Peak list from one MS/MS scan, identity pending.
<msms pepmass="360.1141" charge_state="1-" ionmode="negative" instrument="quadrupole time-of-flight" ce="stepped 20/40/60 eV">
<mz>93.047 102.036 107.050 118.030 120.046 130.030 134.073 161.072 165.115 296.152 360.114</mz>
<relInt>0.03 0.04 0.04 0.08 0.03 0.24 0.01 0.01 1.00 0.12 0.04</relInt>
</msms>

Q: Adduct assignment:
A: [M-H]-
Q: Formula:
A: C16H19N5O3S
Q: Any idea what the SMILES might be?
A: CN1CCN(S(=O)(=O)Cc2noc3ccccc23)CC1c1ncc[nH]1
